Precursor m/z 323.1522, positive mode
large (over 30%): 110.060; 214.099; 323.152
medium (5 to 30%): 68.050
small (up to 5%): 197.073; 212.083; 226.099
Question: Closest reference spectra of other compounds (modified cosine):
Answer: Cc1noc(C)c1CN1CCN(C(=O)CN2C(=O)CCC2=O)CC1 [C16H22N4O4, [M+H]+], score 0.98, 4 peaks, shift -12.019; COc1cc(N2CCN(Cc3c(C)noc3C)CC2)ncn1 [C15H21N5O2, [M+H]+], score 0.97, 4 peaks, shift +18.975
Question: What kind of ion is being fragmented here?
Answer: [M+H]+
Question: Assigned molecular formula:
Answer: C15H19FN4O3
Question: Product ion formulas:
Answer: 214.099 C9H13FN3O2+; 110.060 C6H8NO+; 68.050 C4H6N+
Question: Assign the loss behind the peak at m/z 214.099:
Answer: C6H7NO
Question: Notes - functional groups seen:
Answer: amide; tertiary amine; pyrrolidine
Question: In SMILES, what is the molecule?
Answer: Cc1noc(C)c1CN1CC(F)CC1CNC(=O)c1ccon1
Question: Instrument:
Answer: Bruker timsTOF Pro 2
Question: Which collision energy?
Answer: 20 eV
Question: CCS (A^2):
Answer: 169.9
